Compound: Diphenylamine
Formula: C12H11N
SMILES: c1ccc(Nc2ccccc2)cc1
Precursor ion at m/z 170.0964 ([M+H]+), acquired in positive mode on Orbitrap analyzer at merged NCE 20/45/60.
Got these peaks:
170.096:100 93.057:77 92.049:28 65.038:13 152.062:3 66.046:3 153.070:2
